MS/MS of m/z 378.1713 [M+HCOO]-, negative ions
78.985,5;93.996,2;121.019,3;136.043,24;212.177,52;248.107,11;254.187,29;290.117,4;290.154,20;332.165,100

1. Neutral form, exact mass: 333.1722
2. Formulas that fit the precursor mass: C14H24F5NO2 (+1.1 ppm), C12H21F2N7O2 (+1.9 ppm), C14H27N3O4S (+2.6 ppm), C14H27F4NOS (-5.6 ppm), C10H20F5N7 (+9.2 ppm); 33 CHNOPSFCl formulas within 10 ppm
3. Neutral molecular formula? C14H27N3O4S
4. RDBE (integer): 3
5. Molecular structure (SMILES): CC(=O)N1CCCC1C(=O)NCCCN(C(C)C)S(C)(=O)=O
6. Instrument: Bruker timsTOF Pro 2
7. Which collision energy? stepped 20/40/60 eV
8. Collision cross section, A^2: 188.5
